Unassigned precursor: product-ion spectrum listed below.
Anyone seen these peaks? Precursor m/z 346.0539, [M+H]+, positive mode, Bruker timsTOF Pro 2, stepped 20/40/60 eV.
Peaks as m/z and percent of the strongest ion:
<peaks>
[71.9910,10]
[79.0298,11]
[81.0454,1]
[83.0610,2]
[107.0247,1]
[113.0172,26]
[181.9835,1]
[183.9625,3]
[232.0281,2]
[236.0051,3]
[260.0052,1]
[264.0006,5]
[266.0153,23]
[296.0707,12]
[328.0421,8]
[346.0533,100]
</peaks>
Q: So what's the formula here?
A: C15H12ClN5OS
Q: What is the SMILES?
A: Cn1ccnc1Sc1ccc(Cl)cc1NC(=O)c1cnccn1
